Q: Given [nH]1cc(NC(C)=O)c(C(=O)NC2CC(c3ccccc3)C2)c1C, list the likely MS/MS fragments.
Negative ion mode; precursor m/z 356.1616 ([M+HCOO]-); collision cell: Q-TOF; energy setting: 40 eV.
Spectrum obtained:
strong (>30%): 178.0626 [C8H8N3O2-] 254.1286 [C15H16N3O-] 282.1246 [C16H16N3O2-]
medium (5-30%): 81.0470 109.0414 135.0188 283.1367
weak (<5%): 150.0666 [C7H8N3O-]
CCS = 194.0
